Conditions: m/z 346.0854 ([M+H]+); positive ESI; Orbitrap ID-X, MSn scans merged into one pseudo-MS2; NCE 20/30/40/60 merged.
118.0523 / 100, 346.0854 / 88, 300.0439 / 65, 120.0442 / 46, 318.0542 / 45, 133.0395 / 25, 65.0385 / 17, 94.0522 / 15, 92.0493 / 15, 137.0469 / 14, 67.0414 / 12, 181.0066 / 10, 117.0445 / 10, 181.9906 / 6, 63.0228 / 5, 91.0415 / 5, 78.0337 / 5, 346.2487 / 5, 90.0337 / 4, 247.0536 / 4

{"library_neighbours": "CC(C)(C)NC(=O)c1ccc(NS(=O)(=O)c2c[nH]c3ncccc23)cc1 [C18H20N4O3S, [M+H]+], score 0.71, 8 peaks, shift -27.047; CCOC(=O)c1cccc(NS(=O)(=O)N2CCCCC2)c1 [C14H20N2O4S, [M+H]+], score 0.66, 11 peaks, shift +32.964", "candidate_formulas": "C16H15N3O4S (-0.6 ppm), C15H13FN5O2P (-2.8 ppm), C13H16FN3O5S (-3.9 ppm), C22H10F3N (+4.6 ppm); 47 CHNOPSFCl formulas within 5 ppm", "formula": "C16H15N3O4S", "precursor_ion": "C16H16N3O4S+", "groups": "ester; aniline nitrogen; sulfonamide; benzene ring; pyridine", "smiles": "CCOC(=O)c1ccc(NS(=O)(=O)c2c[nH]c3ncccc23)cc1"}
